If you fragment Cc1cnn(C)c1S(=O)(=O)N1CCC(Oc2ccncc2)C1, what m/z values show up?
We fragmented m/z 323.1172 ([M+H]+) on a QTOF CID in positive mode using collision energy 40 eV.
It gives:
68.0494 4 C4H6N+
83.0606 8 C4H7N2+
95.0610 11 C5H7N2+
96.0449 100 C5H6NO+
111.0559 44
159.0230 53
161.0183 4
Collision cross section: 174.0
